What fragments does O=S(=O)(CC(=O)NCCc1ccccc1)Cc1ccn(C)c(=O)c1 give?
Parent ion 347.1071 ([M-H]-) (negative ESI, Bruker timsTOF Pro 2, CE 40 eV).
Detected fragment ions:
strong (>30%): 122.061 [C7H8NO-] 136.077
medium (5-30%): 63.962 [O2S-] 92.050 [C6H6N-] 94.065 [C6H8N-] 107.037 [C6H5NO-] 121.053 [C7H7NO-]
weak (<5%): 137.048
